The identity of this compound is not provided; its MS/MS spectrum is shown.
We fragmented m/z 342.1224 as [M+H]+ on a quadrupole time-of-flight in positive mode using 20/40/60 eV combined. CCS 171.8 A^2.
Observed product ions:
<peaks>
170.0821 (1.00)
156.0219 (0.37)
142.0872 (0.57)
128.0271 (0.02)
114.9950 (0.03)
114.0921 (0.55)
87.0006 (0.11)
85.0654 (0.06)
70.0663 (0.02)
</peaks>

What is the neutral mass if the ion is [M+H]+? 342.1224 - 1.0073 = 341.1151 Da.
Accurate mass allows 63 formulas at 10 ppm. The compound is C15H20ClN3O4 (+2.6 ppm, 7 rings plus double bonds).
Assigned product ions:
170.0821 C8H12NO3+, loss of C7H9ClN2O
156.0219 C7H7ClNO+, loss of C8H14N2O3
142.0872 C7H12NO2+, loss of C8H9ClN2O2
114.0921 C6H12NO+, loss of C9H9ClN2O3
85.0654 C5H9O+, loss of C10H12ClN3O3
Annotation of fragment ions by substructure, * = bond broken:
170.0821 *C(=O)CN1CCCCC(O)C1=O
156.0219 *Cc1cnc(OC)c(Cl)c1
142.0872 *CN1CCCCC(O)C1=O
85.0654 *CCCCC(*)O
Assigned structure COc1ncc(CNC(=O)CN2CCCCC(O)C2=O)cc1Cl; molecular formula C15H20ClN3O4.
